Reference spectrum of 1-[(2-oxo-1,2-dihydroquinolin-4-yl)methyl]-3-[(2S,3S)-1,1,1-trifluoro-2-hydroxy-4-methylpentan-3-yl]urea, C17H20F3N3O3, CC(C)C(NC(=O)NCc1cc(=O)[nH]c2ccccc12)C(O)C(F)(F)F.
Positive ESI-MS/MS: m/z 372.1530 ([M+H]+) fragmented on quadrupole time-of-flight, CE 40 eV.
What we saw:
# > 30 %
130.066 [C6H9FNO+], 201.066 [C11H9N2O2+]
# 5–30 %
117.052 [C6H7F2+], 137.058 [C6H8F3+], 158.061 [C7H9FNO2+], 172.095 [C6H13F3NO+], 175.088 [C7H12FN2O2+], 183.055 [C11H7N2O+]
